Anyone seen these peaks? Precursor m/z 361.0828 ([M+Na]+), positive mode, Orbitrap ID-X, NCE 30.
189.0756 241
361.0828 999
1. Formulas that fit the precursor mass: C15H18N2O5S (-0.2 ppm), C10H17Cl2FN8 (-0.4 ppm), C21H16F2S (-1.5 ppm), C9H21Cl2FN4O4 (+3.5 ppm), C13H15ClF4N4 (+4.3 ppm); 50 CHNOPSFCl formulas within 5 ppm
2. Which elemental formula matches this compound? C15H18N2O5S
3. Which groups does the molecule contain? amide, sulfonamide, furan
4. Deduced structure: c1(CN(C2CC2)S(=O)(=O)c2ccc(C(=O)N(C)C)o2)ccco1
